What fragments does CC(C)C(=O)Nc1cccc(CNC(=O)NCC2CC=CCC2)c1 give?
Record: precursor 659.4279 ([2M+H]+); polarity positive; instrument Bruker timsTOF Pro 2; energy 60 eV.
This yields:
strong (>30%): 95.086 112.113 176.107
medium (5-30%): 144.081
weak (<5%): 193.133 326.188
Ion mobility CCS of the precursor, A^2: 255.6
